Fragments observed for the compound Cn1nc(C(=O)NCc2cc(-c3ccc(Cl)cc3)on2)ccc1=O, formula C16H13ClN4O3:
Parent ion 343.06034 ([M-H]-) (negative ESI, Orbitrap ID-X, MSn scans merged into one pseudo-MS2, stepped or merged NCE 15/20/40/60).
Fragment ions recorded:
strong (>30%): 65.99816 [C3NO-] 178.00564 [C9H5ClNO-]
medium (5-30%): 135.99533
weak (<5%): 41.00296 [C2HO-]
